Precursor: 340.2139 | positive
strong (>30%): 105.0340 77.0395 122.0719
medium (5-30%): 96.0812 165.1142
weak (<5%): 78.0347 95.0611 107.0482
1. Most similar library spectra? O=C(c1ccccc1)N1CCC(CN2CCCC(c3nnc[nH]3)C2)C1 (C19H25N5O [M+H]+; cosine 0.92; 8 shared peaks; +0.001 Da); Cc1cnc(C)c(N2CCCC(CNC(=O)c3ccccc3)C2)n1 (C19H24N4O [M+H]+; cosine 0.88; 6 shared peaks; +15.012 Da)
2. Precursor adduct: [M+H]+
3. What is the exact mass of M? 339.2059
4. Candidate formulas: C19H25N5O (+2.1 ppm), C19H33NS2 (+3.5 ppm), C16H31F2NO2S (+6.7 ppm), C16H29N5OS (-7.8 ppm), C17H35Cl2NO (-8.7 ppm); 21 CHNOPSFCl formulas within 10 ppm
5. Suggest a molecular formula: C19H25N5O
6. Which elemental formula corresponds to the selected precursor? C19H26N5O+
7. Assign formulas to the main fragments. 165.1142 C8H13N4+, 122.0719 C6H8N3+, 105.0340 C7H5O+, 96.0812 C6H10N+, 78.0347 C5H4N+, 77.0395 C6H5+
8. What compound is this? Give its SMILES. O=C(c1ccccc1)N1CCC(CN2CCC(c3nnc[nH]3)CC2)C1
9. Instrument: Bruker timsTOF Pro 2
10. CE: 60 eV
11. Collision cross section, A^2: 182.8
